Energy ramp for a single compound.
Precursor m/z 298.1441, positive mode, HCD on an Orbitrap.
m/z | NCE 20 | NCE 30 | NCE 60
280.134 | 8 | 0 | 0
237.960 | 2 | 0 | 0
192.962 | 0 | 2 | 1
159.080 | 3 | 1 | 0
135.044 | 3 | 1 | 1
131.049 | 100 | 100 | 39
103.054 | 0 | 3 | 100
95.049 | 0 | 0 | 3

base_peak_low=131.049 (C9H7O+); base_peak_high=103.054 (C8H7+)
ADDUCT: [M+H]+
FORMULA: C18H19NO3
CLASS: Cinnamic acid amides
SMILES: COc1ccc(C(O)CNC(=O)C=Cc2ccccc2)cc1
NAME: (-)-aegeline
